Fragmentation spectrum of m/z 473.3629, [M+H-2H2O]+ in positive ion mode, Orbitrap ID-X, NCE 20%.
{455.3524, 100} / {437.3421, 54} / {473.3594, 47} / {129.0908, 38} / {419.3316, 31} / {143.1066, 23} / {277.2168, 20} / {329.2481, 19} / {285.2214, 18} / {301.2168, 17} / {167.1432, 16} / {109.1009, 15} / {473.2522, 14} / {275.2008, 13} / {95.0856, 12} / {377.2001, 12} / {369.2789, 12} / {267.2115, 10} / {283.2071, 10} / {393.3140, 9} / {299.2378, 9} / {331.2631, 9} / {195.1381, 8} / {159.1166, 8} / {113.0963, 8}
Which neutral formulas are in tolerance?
C26H49ClN8 (-0.2 ppm), C30H52O6 (+0.7 ppm), C21H46F2N10O2 (-1.1 ppm), C27H53FO7 (-1.5 ppm), C24H48N10S (-3.3 ppm); 26 CHNOPSFCl formulas within 5 ppm
What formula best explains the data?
C30H52O6
Annotated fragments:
455.3524 C30H47O3+, 437.3421 C30H45O2+, 277.2168 C18H29O2+, 143.1066 C8H15O2+, 129.0908 C7H13O2+
What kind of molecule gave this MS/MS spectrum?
Prenol lipids / Triterpenoids
Pathway/superclass/class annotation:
Terpenoids > Triterpenoids
Identified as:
Fasciculol C
Putative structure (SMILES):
CC(C)(O)C(O)CCC(CO)C1CCC2(C)C3=C(CC(O)C12C)C1(C)CC(O)C(O)C(C)(C)C1CC3
